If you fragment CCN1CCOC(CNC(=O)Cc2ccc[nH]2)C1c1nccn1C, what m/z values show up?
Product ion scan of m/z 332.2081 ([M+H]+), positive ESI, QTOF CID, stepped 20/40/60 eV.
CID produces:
{"peak_list": {"83.061": [4, "C4H7N2+"], "98.061": [7, "C5H8NO+"], "126.092": [100, "C7H12NO+"], "250.155": [6, "C13H20N3O2+"], "332.209": [5, "C17H26N5O2+"]}}
